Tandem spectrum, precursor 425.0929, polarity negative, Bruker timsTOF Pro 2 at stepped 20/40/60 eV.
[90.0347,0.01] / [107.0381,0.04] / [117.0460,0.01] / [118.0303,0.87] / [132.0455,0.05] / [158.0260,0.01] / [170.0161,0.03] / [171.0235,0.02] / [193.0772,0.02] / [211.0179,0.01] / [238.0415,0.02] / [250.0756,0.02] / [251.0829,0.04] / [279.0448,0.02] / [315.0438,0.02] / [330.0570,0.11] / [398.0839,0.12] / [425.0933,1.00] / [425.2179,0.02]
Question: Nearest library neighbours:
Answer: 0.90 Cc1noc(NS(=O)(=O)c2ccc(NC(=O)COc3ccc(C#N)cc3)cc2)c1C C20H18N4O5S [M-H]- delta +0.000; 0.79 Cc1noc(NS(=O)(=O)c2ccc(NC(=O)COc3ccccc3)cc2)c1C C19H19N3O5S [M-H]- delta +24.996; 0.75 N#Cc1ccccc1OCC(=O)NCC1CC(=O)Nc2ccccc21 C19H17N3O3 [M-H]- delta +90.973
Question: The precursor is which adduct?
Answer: [M-H]-
Question: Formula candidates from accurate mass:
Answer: C20H18N4O5S (+0.9 ppm), C19H20ClF5O3 (-4.5 ppm), C12H17ClF2N8O5 (+5.5 ppm), C15H16ClFN8O4 (+8.1 ppm); 278 CHNOPSFCl formulas within 10 ppm
Question: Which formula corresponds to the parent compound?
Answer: C20H18N4O5S
Question: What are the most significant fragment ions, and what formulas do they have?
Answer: 398.0839 C19H16N3O5S-; 330.0570 C15H12N3O4S-; 118.0303 C7H4NO-
Question: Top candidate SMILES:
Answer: Cc1noc(NS(=O)(=O)c2ccc(NC(=O)COc3ccccc3C#N)cc2)c1C
Question: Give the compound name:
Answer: 2-(2-cyanophenoxy)-N-{4-[(3,4-dimethyl-1,2-oxazol-5-yl)sulfamoyl]phenyl}acetamide
